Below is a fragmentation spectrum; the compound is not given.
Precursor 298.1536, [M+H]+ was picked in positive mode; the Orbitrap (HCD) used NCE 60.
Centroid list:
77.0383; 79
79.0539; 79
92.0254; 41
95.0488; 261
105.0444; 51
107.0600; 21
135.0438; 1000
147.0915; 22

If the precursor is [M+H]+, then M = 298.1536 - 1.0073 = 297.1463 Da.
12 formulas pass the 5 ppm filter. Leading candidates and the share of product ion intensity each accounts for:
C12H19F4N3O -0.3 ppm, 25%
C10H16FN9O +0.5 ppm, 36%
C17H19N3O2 -4.7 ppm, 100%
m/z 135.0438: C8H7O2+ (C17H19N3O2); unassigned (C10H16FN9O).
Of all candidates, C17H19N3O2 explains the product ions best (-4.7 ppm, RDBE 10).
Main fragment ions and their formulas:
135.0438 C8H7O2+, loss of C9H13N3; methylenedioxybenzyl or methoxybenzoyl
105.0444 C6H5N2+, loss of C11H15NO2
95.0488 C6H7O+, loss of C11H13N3O
79.0539 C6H7+, loss of C11H13N3O2
77.0383 C6H5+, loss of C11H15N3O2; phenyl
Suggested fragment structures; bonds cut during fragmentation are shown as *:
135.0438 *C(=O)c1ccccc1OC
95.0488 *Oc1ccccc1*
79.0539 *c1ccccc1*
77.0383 *c1ccccc1*
In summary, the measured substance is C1CN(c2ccccn2)CC1NC(=O)c1ccccc1OC, of composition C17H19N3O2.
